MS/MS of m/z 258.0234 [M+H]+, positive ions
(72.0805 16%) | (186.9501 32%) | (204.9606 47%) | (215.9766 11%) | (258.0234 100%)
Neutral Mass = 257.0164
Formula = C9H12BrN3O
Rdbe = 5
Smiles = Cc1[nH]nc(C(=O)N2CC(C)C2)c1Br
Instrument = Orbitrap ID-X
Collision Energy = NCE 20%
